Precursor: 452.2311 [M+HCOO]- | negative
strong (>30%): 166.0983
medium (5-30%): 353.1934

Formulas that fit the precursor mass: C23H29N5O2 (+1.9 ppm), C20H33ClF3N3 (+3.4 ppm), C15H33N7O4S (+3.5 ppm), C21H39Cl2NO2 (-7.1 ppm); 46 CHNOPSFCl formulas within 10 ppm. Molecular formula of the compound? C23H29N5O2. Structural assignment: C(CC#N)n1nc(C)c(CCC(=O)NCCC(=O)N2CCCc3ccccc32)c1C. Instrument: Bruker timsTOF Pro 2. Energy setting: 20 eV. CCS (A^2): 206.2.
